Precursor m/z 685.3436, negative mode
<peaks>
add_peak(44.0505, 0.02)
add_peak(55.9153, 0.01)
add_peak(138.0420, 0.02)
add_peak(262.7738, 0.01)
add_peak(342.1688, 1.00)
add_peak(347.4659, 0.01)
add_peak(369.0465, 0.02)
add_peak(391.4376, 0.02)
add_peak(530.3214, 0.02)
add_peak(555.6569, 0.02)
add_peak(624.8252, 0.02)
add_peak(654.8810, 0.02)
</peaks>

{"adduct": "[2M-H]-", "formula": "C16H21N7O2", "fragments": "342.1688 C16H20N7O2-", "smiles": "COC1CC(c2nc(C)n[nH]2)N(Cc2cc(-c3cnn(C)c3)no2)C1", "instrument": "Bruker timsTOF Pro 2", "collision_energy": "20 eV", "ccs": "242.7"}
